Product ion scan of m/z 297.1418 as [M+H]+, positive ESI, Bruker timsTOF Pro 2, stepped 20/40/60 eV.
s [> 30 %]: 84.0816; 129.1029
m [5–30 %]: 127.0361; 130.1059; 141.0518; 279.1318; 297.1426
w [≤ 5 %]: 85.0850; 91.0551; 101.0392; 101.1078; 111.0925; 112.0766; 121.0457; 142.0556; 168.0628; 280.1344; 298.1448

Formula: C15H18F2N2O2
Smiles: c1cc(F)c(F)cc1CCC(=O)NC1CCCCNC1=O
